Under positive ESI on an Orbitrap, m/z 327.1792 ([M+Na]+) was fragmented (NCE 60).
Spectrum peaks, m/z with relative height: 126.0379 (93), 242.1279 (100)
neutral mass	304.1899
fragments	242.1279 C14H16N3O+
formula	C16H24N4O2
rdbe	7
smiles	Cn1cnc(CNC(=O)C2CCCCC2N2CCCC2=O)c1
